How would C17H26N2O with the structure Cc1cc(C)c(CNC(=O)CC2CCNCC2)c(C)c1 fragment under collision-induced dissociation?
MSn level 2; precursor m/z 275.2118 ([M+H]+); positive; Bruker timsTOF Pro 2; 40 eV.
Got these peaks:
s (above 30% of base peak): m/z 133.102
m (5-30%): m/z 82.066 / 91.056 / 105.071 / 117.072 / 126.092
w (below 5%): m/z 131.087
CCS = 173.1
